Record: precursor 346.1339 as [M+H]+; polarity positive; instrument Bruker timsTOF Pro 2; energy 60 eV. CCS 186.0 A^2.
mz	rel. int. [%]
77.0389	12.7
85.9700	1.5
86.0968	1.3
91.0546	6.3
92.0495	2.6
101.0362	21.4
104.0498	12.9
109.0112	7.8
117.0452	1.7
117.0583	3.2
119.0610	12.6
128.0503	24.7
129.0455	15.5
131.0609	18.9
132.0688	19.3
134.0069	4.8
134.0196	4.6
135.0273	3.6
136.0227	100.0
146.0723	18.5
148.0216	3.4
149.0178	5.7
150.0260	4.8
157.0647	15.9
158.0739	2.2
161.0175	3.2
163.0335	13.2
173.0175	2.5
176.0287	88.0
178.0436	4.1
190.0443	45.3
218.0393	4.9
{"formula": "C16H19N5O2S", "smiles": "O=C(CSc1nncn1-c1ccccc1)NC(=O)NC1CCCC1"}
